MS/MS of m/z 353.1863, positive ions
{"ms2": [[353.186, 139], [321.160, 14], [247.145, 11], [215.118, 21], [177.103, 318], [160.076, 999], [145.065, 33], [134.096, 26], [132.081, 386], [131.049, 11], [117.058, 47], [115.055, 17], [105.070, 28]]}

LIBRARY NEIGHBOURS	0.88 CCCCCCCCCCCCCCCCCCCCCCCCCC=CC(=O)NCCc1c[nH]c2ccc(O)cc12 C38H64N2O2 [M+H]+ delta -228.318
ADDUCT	[M+H]+
FORMULA	C21H24N2O3
FRAGMENTS	177.103 C10H13N2O+, 160.076 C10H10NO+, 145.065 C10H9O+, 132.081 C9H10N+, 117.058 C8H7N+
SMILES	COCC1(NC(=O)c2ccc(C3CC3)nc2C)COc2ccccc2C1
NAME	6-cyclopropyl-N-[3-(methoxymethyl)-3,4-dihydro-2H-1-benzopyran-3-yl]-2-methylpyridine-3-carboxamide
INSTRUMENT	Bruker timsTOF Pro 2
COLLISION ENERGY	40 eV
CCS	189.9
